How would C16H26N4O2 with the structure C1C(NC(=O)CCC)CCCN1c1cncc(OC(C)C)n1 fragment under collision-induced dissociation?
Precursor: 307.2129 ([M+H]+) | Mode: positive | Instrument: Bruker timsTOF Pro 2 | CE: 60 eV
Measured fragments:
81.045 64
82.066 111
84.081 490
94.040 85
95.024 398
95.061 361
96.056 102
105.045 77
106.040 129
108.056 117
122.035 85
122.072 344
123.092 117
124.051 999
133.076 153
136.051 128
149.058 84
150.066 749
150.103 259
178.098 915
